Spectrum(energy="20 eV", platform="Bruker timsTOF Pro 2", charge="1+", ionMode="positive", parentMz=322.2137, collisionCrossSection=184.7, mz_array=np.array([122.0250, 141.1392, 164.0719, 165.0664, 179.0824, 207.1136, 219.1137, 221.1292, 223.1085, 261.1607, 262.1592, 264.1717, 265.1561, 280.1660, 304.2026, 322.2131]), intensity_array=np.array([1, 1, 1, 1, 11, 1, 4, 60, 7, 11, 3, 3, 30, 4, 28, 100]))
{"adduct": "[M+H]+", "formula": "C17H27N3O3", "smiles": "CC(C)Oc1ccc(C(=O)N2CC(C)N(CCO)C(C)C2)nc1"}
